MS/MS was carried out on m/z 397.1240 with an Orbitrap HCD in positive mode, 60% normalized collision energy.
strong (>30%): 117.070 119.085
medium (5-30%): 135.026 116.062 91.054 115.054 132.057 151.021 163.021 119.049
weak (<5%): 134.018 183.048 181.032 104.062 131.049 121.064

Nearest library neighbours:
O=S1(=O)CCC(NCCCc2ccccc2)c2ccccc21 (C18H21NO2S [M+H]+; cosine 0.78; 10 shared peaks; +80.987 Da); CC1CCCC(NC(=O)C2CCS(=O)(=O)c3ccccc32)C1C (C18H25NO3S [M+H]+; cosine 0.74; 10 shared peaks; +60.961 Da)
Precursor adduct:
[M+NH4]+
Neutral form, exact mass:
379.0912
Candidate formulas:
C18H21NO4S2 (-2.7 ppm), C13H17Cl2F2N7 (+3.0 ppm), C14H9F4N9 (-4.0 ppm); 69 CHNOPSFCl formulas within 5 ppm
Formula:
C18H21NO4S2
Can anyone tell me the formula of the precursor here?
C18H25N2O4S2+
Assigned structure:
Cc1ccc(CCS(=O)(=O)NC2CS(=O)(=O)Cc3ccccc32)cc1
